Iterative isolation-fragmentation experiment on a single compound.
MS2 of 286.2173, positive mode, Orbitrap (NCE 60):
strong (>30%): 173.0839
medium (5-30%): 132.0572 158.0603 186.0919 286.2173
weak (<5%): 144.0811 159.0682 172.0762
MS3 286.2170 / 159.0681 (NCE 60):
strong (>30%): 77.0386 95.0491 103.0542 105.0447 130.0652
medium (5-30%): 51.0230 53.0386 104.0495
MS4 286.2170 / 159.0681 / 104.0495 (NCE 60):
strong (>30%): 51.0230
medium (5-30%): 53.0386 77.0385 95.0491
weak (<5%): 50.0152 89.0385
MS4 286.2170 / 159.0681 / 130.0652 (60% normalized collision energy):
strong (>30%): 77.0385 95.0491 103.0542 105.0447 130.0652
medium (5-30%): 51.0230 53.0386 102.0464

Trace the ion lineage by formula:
C19H28NO+, minus C9H19 gives C10H9NO+, minus CHO gives C9H8N+
adduct: [M+H]+
formula: C19H27NO
class: Organoheterocyclic compounds > Quinolines and derivatives > Quinolones and derivatives
smiles: CCCCCCCCCc1cc(=O)c2ccccc2n1C
name: 1-Methyl-2-nonylquinolin-4(1H)-one
reported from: Tetradium ruticarpum, Ruta graveolens
